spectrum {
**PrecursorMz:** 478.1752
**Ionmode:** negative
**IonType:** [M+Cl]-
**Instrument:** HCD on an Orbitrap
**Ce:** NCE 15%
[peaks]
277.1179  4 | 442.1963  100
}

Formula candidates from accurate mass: C23H29N3O6 (+0.4 ppm), C21H29ClF3N5 (-1.3 ppm), C17H38N3O4PS2 (+3.8 ppm); 62 CHNOPSFCl formulas within 5 ppm. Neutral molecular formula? C23H29N3O6. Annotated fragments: 442.1963 C23H28N3O6-. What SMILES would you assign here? Cc1cc(C(C(=O)N2CC(O)CC2C(=O)NC(CC(=O)O)c2ccccc2)C(C)C)on1. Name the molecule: VHL Ligand 8.
